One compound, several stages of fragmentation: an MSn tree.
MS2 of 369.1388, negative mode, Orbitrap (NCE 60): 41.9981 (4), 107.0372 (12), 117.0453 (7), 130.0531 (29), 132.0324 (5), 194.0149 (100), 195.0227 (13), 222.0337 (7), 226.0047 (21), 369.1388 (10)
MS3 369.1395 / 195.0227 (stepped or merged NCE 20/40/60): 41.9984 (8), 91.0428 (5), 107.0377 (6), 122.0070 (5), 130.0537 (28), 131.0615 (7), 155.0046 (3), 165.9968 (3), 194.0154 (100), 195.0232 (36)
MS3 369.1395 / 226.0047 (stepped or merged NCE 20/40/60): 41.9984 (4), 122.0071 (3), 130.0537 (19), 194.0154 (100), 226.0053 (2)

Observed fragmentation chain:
C19H21N4O2S-, minus C11H14N2 gives C8H7N2O2S-
So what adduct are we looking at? [M-H]-
Molecular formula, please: C19H22N4O2S
Any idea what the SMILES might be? c1ccc(C)c(N2CCN(CC3=NS(=O)(=O)c4ccccc4N3)CC2)c1
